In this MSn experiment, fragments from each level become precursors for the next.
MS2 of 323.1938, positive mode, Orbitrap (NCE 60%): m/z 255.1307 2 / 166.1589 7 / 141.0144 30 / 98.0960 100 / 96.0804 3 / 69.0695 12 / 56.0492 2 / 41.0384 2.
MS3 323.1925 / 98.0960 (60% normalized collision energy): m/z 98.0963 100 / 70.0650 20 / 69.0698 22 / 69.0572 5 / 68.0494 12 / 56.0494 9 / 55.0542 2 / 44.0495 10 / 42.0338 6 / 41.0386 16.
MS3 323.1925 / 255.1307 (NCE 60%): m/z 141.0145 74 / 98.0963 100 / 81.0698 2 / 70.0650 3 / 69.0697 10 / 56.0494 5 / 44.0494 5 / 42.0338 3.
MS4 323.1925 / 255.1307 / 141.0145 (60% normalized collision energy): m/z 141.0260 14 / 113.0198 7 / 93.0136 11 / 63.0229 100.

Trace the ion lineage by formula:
C18H25F2N2O+, minus C12H13F2NO gives C6H12N+
C18H25F2N2O+, minus C5H8 gives C13H17F2N2O+, minus C6H14N2 gives C7H3F2O+
1. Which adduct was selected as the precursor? [M+H]+
2. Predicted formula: C18H24F2N2O
3. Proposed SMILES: Fc1cccc(F)c1C(=O)NCC1CCN(C2CCCC2)CC1
